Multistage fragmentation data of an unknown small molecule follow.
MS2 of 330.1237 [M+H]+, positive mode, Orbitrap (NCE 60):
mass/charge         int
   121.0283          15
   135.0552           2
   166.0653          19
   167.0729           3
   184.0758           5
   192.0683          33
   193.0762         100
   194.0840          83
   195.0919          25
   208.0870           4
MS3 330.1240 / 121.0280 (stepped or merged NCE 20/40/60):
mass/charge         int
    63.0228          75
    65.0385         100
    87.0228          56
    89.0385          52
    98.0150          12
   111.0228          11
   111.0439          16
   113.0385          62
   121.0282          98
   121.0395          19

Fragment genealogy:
C20H16N3O2+, minus C13H11N3 gives C7H5O2+
Give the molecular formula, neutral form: C20H15N3O2. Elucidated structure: O=C(NNc1c2ccccc2nc2ccccc12)c1ccc(O)cc1.
